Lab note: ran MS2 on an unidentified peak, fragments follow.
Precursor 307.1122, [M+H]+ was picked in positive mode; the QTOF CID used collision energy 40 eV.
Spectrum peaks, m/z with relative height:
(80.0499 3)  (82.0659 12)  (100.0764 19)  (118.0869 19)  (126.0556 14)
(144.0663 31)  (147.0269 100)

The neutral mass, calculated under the [M+H]+ assumption, is 307.1122 - 1.0073 = 306.1049 Da.
formula_candidates=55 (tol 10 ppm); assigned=C15H18N2O3S; error=+3.6 ppm; rdbe=8
Fragments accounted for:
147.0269 C9H7S+, loss of C6H12N2O3
144.0663 C6H10NO3+, loss of C9H9NS
126.0556 C6H8NO2+, loss of C9H11NOS
118.0869 C5H12NO2+, loss of C10H7NOS
100.0764 C5H10NO+, loss of C10H9NO2S
82.0659 C5H8N+, loss of C10H11NO3S
Annotated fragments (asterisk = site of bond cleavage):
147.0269 *Cc1cc2ccccc2s1
144.0663 *C(=O)N1CC(O)CC1CO
118.0869 *N1CC(O)CC1CO
Final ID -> O=C(NCc1cc2ccccc2s1)N1CC(O)CC1CO | C15H18N2O3S
